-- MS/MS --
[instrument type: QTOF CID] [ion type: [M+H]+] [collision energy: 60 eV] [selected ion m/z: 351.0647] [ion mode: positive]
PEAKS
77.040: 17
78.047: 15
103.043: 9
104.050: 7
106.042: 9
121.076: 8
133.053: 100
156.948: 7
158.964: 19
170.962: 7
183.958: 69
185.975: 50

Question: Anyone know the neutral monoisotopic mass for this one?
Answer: 350.0589
Question: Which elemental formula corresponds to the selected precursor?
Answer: C17H17Cl2N2O2+
Question: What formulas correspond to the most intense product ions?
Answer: 158.964 C6H3Cl2N+; 78.047 C6H6+; 77.040 C6H5+
Question: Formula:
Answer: C17H16Cl2N2O2
Question: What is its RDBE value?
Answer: 10
Question: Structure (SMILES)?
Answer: CC(CNC(=O)C(=O)Nc1cc(Cl)cc(Cl)c1)c1ccccc1
